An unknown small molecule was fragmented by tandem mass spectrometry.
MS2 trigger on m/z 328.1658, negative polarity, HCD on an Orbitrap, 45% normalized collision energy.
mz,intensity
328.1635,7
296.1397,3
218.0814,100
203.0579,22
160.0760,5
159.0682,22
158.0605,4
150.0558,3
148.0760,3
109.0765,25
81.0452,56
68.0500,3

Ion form [M-H]-; neutral M computed as 328.1658 + 1.0073 = 329.1731.
Mass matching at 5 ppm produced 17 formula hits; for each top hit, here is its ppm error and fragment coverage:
C12H24N7O2P +0.5 ppm, 49%
C16H25F2N3S -2.0 ppm, 84%
C18H23N3O3 -2.6 ppm, 99%
C9H25FN7O3P -3.0 ppm, 99%
C11H23N9OS -4.7 ppm, 50%
Tied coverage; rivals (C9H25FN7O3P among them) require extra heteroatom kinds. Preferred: C18H23N3O3, -2.6 ppm, RDBE 9.
Major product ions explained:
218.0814 C12H12NO3-, loss of C6H10N2
203.0579 C11H9NO3-, loss of C7H13N2
159.0682 C10H9NO-, loss of C8H13N2O2
109.0765 C6H9N2-, loss of C12H13NO3
81.0452 C4H5N2-, loss of C14H17NO3
Fragment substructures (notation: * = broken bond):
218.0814 *C1C(C(=O)OC)=C(C)NC2=C1C(=O)CCC2
159.0682 *C1=C(C)NC2=C(C(=O)CCC2)C1*
109.0765 *c1cn(CC)nc1C
81.0452 *c1cn(*)nc1C
Answer: methyl 4-(1-ethyl-3-methyl-1H-pyrazol-4-yl)-2-methyl-5-oxo-1,4,5,6,7,8-hexahydro-3-quinolinecarboxylate; C18H23N3O3; CCn1cc(C2C(C(=O)OC)=C(C)NC3=C2C(=O)CCC3)c(C)n1
A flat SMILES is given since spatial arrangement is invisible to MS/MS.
